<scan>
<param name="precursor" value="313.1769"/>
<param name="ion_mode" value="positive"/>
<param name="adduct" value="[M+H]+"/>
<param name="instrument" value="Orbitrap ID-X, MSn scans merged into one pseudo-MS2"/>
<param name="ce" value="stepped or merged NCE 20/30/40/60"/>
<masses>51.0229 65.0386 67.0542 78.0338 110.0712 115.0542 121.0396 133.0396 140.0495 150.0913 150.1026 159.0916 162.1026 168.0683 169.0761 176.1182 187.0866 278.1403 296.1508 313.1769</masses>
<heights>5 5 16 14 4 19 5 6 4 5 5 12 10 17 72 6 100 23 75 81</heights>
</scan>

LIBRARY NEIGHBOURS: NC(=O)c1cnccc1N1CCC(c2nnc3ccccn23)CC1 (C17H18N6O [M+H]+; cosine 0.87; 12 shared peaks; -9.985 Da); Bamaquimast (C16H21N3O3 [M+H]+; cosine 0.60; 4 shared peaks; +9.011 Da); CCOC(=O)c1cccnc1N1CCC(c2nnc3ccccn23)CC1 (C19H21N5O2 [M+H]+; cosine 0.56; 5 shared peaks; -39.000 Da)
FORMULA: C16H20N6O
FRAGMENTS: 296.1508 C16H18N5O+; 187.0866 C11H11N2O+; 169.0761 C11H9N2+
SMILES: NC(=O)c1cnccc1N1CCC(c2nnc3n2CCC3)CC1
